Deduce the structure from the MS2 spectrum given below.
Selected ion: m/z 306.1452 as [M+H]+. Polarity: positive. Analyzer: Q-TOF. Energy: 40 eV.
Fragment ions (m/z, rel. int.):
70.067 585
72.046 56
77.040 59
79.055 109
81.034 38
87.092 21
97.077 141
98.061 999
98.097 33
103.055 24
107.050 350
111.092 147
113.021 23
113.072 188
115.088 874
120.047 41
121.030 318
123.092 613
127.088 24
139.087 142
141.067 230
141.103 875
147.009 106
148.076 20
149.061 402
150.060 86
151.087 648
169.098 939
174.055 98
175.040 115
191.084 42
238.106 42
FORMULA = C15H19N3O4
SMILES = C1(=O)NCCCC1NC(=O)CCOc1ccc(C(N)=O)cc1
